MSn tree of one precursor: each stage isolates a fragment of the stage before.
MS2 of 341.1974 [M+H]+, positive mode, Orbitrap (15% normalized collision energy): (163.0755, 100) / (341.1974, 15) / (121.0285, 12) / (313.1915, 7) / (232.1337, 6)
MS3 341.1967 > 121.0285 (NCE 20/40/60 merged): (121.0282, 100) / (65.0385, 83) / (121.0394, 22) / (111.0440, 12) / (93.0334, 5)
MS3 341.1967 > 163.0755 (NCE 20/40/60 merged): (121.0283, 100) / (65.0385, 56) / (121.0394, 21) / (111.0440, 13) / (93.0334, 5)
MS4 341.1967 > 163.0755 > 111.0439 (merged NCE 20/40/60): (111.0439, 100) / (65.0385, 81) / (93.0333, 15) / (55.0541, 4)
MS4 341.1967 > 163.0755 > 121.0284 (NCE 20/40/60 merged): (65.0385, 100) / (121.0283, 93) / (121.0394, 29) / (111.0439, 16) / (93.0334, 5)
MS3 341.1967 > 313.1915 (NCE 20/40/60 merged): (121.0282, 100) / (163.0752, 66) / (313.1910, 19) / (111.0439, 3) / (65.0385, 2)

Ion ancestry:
C19H25N4O2+ -(C12H20N4)-> C7H5O2+
C19H25N4O2+ -(C9H14N4)-> C10H11O2+ -(C4H4)-> C6H7O2+
C19H25N4O2+ -(C9H14N4)-> C10H11O2+ -(C3H6)-> C7H5O2+
C19H25N4O2+ -(N2)-> C19H25N2O2+
{"formula": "C19H24N4O2", "smiles": "C1CC(n2cc(C3CC3)nn2)CN1C(=O)c1ccc(OC(C)C)cc1"}
